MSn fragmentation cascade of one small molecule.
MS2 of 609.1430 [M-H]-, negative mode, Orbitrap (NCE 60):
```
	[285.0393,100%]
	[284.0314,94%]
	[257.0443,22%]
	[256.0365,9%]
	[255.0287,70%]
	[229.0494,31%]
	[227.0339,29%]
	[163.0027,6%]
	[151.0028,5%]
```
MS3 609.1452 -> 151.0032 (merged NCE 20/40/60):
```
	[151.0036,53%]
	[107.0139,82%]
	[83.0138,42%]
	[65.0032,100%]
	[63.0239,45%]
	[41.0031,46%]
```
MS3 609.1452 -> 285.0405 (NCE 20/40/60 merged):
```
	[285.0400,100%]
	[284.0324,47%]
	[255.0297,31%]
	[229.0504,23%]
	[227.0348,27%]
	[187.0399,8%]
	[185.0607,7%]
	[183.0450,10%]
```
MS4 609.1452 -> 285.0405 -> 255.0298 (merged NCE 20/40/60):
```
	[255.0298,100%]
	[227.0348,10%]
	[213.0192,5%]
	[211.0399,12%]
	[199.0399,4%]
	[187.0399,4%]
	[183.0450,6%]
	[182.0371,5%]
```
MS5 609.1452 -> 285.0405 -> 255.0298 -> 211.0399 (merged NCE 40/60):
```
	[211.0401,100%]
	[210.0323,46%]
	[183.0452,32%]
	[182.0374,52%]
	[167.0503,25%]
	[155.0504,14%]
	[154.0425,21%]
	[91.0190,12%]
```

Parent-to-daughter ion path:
C27H29O16- -(C12H20O10)-> C15H9O6- -(CH2O)-> C14H7O5- -(CO2)-> C13H7O3-
Empirical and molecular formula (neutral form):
C27H30O16
NP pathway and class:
Shikimates and Phenylpropanoids / Flavonoids / Flavonols
Best-matching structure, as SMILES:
O=c1c(OC2OC(COC3OC(CO)C(O)C(O)C3O)C(O)C(O)C2O)c(-c2ccc(O)cc2)oc2cc(O)cc(O)c12
Structure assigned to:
Kaempferol 3-O-gentiobioside
Where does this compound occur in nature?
Senna alata, Tribulus terrestris and 6 more
